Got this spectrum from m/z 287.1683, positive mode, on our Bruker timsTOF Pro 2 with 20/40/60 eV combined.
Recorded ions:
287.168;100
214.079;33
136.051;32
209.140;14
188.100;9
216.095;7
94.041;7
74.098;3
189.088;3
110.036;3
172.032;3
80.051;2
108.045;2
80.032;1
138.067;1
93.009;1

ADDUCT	[M+H]+
FORMULA	C13H20F2N4O
SMILES	CCN(CC)C(=O)c1cnn2c1NC(C)CC2C(F)F
